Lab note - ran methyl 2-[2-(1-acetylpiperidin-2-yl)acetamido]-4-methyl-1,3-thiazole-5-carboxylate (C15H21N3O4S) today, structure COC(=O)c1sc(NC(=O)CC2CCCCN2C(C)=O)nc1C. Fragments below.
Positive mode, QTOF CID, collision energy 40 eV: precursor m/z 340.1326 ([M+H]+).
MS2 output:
mz,intensity
81.0707,3
84.0815,100
126.0916,87
168.1023,9
173.0385,7
Collision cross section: 179.9
